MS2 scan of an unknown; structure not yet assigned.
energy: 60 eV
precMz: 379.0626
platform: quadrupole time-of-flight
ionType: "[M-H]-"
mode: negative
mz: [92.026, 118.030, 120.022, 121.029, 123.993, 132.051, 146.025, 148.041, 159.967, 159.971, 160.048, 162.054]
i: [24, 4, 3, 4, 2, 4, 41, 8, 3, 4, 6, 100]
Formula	C18H18Cl2N2O3
Smiles	CCOc1ccc(C(=O)N(C)CC(=O)Nc2c(Cl)cccc2Cl)cc1
